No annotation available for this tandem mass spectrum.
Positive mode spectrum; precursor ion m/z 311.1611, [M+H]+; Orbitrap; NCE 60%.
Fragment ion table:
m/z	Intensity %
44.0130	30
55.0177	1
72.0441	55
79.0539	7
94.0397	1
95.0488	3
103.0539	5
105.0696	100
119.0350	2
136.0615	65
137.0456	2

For [M+H]+ the neutral molecule weighs 311.1611 - 1.0073 = 310.1538.
We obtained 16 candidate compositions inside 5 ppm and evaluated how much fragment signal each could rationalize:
C16H18N6O -1.2 ppm, 100%
C15H22N2O5 +3.1 ppm, 74%
C13H19FN6O2 -4.9 ppm, 100%
Fragment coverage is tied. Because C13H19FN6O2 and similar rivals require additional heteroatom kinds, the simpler C16H18N6O is chosen (-1.2 ppm; RDBE 11).
How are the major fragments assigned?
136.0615 C5H6N5+, loss of C11H13NO; protonated adenine
105.0696 C8H9+, loss of C8H10N6O
103.0539 C8H7+, loss of C8H12N6O
79.0539 C6H7+, loss of C10H12N6O
72.0441 C3H6NO+, loss of C13H13N5
44.0130 CH2NO+, loss of C15H17N5
Q: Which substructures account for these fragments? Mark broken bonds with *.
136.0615 *n1cnc2c(N)ncnc21
105.0696 *C(C)c1ccccc1
103.0539 *C(C)c1ccccc1
79.0539 *c1ccccc1
Everything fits CC(NC(=O)CCn1cnc2c(N)ncnc21)c1ccccc1, a C16H18N6O molecule.
